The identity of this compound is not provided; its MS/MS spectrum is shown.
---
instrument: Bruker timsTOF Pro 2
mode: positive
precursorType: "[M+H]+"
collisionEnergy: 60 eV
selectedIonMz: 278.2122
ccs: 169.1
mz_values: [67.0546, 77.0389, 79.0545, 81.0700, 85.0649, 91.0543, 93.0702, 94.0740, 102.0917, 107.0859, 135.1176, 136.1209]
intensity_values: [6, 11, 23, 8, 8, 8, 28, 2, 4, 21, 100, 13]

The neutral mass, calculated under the [M+H]+ assumption, is 278.2122 - 1.0073 = 277.2049 Da.
6 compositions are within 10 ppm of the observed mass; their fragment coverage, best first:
C17H27NO2 +2.7 ppm, 94%
C10H24FN7O +8.2 ppm, 11%
C10H27N7S +0.2 ppm, 6%
C14H28FNO3 -1.4 ppm, 5%
Fragments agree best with C17H27NO2, which has 5 rings plus double bonds and a +2.7 ppm error.
Can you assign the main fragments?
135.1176 C10H15+, loss of C7H13NO2
107.0859 C8H11+, loss of C9H17NO2
93.0702 C7H9+, loss of C10H19NO2
85.0649 C5H9O+, loss of C12H19NO
81.0700 C6H9+, loss of C11H19NO2
79.0545 C6H7+, loss of C11H21NO2
67.0546 C5H7+, loss of C12H21NO2
These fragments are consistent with 2-(adamantan-1-yl)-N-[(oxolan-2-yl)methyl]acetamide, C17H27NO2 (C12CC3CC(C1)CC(CC(=O)NCC1CCCO1)(C2)C3).
Chiral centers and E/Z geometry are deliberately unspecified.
